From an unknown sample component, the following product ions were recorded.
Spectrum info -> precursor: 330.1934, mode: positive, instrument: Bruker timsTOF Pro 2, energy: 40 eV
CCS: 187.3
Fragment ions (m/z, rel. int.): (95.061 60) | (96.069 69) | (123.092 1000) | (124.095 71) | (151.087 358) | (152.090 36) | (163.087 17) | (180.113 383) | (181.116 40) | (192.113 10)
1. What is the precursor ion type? [M+H]+
2. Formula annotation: C17H23N5O2
3. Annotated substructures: amide, aniline nitrogen, pyridine, morpholine, pyrazole
4. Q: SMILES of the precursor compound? Cn1nc(C)c(CC(=O)Nc2ccc(N3CCOCC3)cn2)c1C
